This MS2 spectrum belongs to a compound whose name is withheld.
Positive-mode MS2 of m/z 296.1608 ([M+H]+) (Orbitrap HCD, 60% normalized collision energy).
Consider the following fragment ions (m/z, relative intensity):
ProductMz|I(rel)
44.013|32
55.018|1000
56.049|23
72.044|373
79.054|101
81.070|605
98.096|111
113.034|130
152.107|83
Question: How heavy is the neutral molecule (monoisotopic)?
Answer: 295.1532
Question: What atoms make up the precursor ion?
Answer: C14H22N3O4+
Question: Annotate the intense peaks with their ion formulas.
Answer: 81.070 C6H9+, 72.044 C3H6NO+, 55.018 C3H3O+
Question: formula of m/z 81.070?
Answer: C6H9+
Question: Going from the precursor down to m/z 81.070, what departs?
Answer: C8H13N3O4
Question: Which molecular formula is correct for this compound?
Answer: C14H21N3O4
Question: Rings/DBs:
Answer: 6
Question: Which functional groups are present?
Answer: amide, methoxy
Question: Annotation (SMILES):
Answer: COC1CCCC(NC(=O)CCn2cc[nH]c(=O)c2=O)C1
